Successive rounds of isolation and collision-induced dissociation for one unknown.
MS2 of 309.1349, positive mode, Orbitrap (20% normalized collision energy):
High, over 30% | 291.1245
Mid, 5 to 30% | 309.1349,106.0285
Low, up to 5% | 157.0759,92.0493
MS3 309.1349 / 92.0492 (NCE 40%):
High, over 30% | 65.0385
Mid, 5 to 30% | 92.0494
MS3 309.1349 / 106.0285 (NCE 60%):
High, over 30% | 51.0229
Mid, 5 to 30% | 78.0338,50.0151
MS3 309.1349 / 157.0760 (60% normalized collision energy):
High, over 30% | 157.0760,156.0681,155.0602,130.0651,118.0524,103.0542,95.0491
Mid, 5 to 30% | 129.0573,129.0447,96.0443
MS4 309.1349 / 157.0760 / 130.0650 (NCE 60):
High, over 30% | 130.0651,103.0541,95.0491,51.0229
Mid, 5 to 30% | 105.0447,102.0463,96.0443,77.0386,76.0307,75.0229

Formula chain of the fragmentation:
C17H17N4O2+, minus C11H13N3O gives C6H4NO+
C17H17N4O2+, minus C7H8N2O2 gives C10H9N2+, minus CHN gives C9H8N+
1. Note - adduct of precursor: [M+H]+
2. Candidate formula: C17H16N4O2
3. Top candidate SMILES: N(C(=O)c1cccnc1)c1c(C)n(C)n(-c2ccccc2)c1=O
4. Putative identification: nifenazone
